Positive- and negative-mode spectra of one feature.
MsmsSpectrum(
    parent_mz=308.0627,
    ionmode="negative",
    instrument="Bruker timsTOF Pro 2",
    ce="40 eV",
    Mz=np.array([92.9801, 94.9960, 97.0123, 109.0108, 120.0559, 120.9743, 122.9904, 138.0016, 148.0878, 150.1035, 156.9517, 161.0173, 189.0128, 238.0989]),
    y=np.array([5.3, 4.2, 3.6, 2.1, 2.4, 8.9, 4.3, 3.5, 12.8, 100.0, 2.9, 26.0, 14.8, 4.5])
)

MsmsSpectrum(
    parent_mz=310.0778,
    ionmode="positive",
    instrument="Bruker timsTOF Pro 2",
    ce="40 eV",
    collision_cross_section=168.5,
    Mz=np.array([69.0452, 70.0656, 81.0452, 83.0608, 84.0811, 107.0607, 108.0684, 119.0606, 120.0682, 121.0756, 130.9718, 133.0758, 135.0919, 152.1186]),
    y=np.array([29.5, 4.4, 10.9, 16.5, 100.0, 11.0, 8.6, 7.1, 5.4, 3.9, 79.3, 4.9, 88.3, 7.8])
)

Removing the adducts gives 309.0700 from 308.0627 as [M-H]-; 309.0705 from 310.0778 as [M+H]+.
Formula: C14H16ClN3OS
Exercise: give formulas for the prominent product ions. from the [M-H]- precursor, 150.1035 C8H12N3-; 148.0878 C8H10N3-; 122.9904 C6H3OS-; 120.9743 C6HOS-; 92.9801 C5HS-
Molecular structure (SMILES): O=C(Cc1ccc(Cl)s1)N1CCCCC1c1ncc[nH]1
